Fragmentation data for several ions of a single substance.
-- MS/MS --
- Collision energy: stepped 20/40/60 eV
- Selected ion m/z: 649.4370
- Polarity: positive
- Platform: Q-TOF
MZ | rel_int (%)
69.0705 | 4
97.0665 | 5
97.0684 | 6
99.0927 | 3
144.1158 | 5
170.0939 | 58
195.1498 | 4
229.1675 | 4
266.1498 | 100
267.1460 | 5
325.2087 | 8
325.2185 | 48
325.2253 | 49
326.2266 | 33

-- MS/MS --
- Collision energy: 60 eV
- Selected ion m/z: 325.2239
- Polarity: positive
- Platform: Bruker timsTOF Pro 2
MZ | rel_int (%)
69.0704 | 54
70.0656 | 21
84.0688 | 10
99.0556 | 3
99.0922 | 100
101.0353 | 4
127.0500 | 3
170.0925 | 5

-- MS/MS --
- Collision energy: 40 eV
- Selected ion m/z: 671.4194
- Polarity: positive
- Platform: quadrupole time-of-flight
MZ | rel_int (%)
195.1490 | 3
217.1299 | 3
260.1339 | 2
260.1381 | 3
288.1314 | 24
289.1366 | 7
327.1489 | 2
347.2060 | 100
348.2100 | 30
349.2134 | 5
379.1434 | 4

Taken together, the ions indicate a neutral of 324.2149 from 649.4370 as [2M+H]+; 324.2166 from 325.2239 as [M+H]+; 324.2151 from 671.4194 as [2M+Na]+.
Formula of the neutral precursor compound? C16H28N4O3. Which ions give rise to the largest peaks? from the [2M+Na]+ precursor, 347.2060 C16H28N4NaO3+; 288.1314 C13H19N3NaO3+; 260.1381 C12H19N3NaO2+; 195.1490 C11H19N2O+. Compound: 1-[2-(4-cyclopentanecarbonylpiperazin-1-yl)acetyl]-3-propylurea. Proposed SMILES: CCCNC(=O)NC(=O)CN1CCN(C(=O)C2CCCC2)CC1.
